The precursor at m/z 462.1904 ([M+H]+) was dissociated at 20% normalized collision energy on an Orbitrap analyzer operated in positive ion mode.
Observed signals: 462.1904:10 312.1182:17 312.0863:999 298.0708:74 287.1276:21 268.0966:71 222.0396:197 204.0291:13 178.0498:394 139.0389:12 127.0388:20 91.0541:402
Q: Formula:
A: C27H27NO6
Q: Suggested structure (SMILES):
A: CCCCOc1ccccc1C1C(C(=O)OCc2ccccc2)=C(N)Oc2cc(C)oc(=O)c21
Q: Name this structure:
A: benzyl 2-amino-4-(2-butoxyphenyl)-7-methyl-5-oxo-4H,5H-pyrano[4,3-b]pyran-3-carboxylate
